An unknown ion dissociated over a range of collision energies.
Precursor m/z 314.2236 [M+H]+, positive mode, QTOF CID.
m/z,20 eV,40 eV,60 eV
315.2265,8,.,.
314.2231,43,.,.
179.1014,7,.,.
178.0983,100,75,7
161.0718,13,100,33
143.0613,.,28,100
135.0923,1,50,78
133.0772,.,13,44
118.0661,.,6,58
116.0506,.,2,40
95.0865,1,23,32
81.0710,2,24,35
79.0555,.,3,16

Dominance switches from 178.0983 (C9H12N3O+) to 143.0613 (C9H7N2+) across the collision energy range.
{"formula": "C19H27N3O", "name": "6-({spiro[4.5]decan-8-yl}amino)-2,3-dihydro-1H-indole-1-carboxamide", "smiles": "NC(=O)N1CCc2ccc(NC3CCC4(CCCC4)CC3)cc21"}
